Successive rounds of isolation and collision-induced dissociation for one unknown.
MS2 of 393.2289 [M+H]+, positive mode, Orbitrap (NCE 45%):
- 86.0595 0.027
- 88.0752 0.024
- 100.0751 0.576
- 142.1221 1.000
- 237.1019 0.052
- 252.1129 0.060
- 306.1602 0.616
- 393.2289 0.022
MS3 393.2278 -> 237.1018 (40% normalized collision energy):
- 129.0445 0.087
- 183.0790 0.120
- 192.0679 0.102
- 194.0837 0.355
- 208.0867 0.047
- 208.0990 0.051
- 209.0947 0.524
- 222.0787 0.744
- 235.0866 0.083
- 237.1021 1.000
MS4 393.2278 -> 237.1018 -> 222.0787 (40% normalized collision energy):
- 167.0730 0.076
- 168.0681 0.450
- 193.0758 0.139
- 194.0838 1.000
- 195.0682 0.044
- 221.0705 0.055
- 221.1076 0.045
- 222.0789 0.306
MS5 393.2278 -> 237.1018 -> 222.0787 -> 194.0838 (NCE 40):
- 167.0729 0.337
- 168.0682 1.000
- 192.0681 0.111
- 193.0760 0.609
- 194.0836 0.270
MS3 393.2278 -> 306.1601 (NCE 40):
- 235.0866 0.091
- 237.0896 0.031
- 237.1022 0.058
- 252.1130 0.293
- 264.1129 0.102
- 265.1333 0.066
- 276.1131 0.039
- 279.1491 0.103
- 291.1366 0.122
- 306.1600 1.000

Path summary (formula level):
C23H29N4O2+ -(C8H16N2O)-> C15H13N2O+ -(CH3)-> C14H10N2O+ -(CO)-> C13H10N2+
C23H29N4O2+ -(C4H9NO)-> C19H20N3O+
FORMULA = C23H28N4O2
SMILES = CCC(CN1CCOCC1)Nc1nc(-c2ccc(OC)cc2)nc2ccccc12
NAME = 2-(4-METHOXYPHENYL)-N-[1-(MORPHOLIN-4-YL)BUTAN-2-YL]QUINAZOLIN-4-AMINE
